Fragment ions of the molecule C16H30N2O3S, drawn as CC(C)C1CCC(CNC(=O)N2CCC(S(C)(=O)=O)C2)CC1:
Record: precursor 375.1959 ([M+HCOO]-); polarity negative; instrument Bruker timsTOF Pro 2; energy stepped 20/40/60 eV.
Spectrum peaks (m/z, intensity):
large (30-100%): 78.9847 [CH3O2S-]; 329.1905 [C16H29N2O3S-]; 375.1931. medium (5-30%): 79.9840; 221.1535; 274.0772. small (0-5%): 205.1100; 274.0694.
